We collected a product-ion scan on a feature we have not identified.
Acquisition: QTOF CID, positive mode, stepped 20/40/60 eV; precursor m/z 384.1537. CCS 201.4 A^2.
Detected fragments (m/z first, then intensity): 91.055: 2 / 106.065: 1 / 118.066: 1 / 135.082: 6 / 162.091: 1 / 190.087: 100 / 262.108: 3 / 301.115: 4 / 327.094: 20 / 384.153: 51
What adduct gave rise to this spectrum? [M+Na]+. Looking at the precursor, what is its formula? C18H23N3NaO5+. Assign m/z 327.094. C15H16N2NaO5+. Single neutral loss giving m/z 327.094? C3H7N. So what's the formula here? C18H23N3O5. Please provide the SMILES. CC(OC(=O)c1ccc(N2CCOCC2)cc1)C(=O)NC(=O)NC1CC1.
